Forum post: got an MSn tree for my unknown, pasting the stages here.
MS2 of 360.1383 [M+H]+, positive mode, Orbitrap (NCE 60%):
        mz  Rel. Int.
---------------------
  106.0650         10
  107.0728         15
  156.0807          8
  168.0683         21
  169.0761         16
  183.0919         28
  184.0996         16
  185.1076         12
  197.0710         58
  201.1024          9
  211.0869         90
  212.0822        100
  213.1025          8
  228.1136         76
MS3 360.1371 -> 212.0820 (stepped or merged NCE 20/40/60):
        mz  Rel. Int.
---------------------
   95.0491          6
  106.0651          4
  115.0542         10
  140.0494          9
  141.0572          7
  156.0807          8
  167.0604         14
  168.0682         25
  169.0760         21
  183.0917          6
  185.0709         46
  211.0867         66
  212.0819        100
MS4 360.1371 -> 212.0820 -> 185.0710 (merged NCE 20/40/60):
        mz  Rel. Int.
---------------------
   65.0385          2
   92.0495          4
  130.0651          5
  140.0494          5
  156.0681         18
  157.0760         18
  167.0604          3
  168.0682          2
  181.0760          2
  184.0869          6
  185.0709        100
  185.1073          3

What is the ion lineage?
C18H22N3O3S+ -(C6H12O2S)-> C12H10N3O+ -(CHN)-> C11H9N2O+
1. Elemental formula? C18H21N3O3S
2. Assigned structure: CN(c1ccccc1)c1ccc(C(=O)NC2CCS(=O)(=O)CC2)cn1
